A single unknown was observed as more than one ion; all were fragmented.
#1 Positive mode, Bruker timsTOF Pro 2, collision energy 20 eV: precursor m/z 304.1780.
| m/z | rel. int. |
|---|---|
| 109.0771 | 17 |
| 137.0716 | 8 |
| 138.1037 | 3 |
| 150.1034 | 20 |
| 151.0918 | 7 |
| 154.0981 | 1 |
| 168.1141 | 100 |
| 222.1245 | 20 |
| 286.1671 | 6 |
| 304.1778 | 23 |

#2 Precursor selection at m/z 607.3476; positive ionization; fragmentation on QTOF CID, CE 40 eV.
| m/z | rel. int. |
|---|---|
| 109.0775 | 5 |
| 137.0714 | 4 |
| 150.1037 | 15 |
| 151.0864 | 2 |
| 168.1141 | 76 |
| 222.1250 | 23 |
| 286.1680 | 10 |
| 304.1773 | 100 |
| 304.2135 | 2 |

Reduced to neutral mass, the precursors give 303.1707 from 304.1780 as [M+H]+, 303.1702 from 607.3476 as [2M+H]+.
Question: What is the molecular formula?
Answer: C15H21N5O2
Question: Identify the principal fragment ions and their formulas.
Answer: from the [M+H]+ precursor, 222.1245 C11H16N3O2+; 168.1141 C8H14N3O+; 150.1034 C8H12N3+; 137.0716 C7H9N2O+; 109.0771 C6H9N2+
Question: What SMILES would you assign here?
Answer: Cc1n[nH]c(C)c1CC(=O)NC1CCOC1c1cnn(C)c1
